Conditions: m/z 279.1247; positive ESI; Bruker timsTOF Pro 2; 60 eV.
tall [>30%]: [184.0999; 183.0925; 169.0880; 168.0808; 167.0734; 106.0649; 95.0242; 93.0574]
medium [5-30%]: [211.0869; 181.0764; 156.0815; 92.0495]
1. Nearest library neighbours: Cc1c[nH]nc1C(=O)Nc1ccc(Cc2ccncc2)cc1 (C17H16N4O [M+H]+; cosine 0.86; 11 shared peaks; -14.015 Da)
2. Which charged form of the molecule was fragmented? [M+H]+
3. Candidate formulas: C16H14N4O (+2.4 ppm), C8H15F5N4O (+3.0 ppm), C12H19FO6 (+3.1 ppm), C13H20F2O2S (+8.0 ppm); 22 CHNOPSFCl formulas within 10 ppm
4. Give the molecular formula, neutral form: C16H14N4O
5. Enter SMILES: c1cc(Cc2ccncc2)ccc1NC(=O)c1cc[nH]n1
6. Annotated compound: N-{4-[(pyridin-4-yl)methyl]phenyl}-1H-pyrazole-3-carboxamide
